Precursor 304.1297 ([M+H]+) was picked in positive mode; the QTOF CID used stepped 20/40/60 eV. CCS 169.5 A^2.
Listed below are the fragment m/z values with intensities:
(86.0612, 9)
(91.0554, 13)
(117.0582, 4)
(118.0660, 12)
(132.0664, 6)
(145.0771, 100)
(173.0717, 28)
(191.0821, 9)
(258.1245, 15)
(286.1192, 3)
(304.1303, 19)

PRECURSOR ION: C15H18N3O4+
FRAGMENTS: 258.1245 C14H16N3O2+; 173.0717 C10H9N2O+; 145.0771 C9H9N2+; 132.0664 C5H10NO3+; 86.0612 C4H8NO+
FORMULA: C15H17N3O4
RDBE: 9
NAME: 4-[2-(1-methyl-1H-indazol-3-yl)acetyl]morpholine-3-carboxylic acid
SMILES: Cn1nc(CC(=O)N2CCOCC2C(=O)O)c2ccccc21
